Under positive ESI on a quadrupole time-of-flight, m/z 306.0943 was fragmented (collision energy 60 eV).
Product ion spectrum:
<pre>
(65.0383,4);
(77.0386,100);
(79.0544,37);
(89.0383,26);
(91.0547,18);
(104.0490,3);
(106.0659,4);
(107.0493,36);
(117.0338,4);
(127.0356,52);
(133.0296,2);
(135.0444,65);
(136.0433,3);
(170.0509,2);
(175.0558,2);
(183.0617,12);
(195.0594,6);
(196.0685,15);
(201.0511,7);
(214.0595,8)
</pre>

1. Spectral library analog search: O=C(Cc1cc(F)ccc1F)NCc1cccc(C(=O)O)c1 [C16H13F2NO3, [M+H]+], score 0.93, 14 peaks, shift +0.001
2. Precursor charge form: [M+H]+
3. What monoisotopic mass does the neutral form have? 305.0863
4. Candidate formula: C16H13F2NO3
5. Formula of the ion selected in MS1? C16H14F2NO3+
6. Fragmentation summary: 135.0444 C8H7O2+; 127.0356 C7H5F2+; 107.0493 C7H7O+; 79.0544 C6H7+; 77.0386 C6H5+
7. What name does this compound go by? 3-{[2-(3,4-difluorophenyl)acetamido]methyl}benzoic acid
8. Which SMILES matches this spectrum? O=C(Cc1ccc(F)c(F)c1)NCc1cccc(C(=O)O)c1
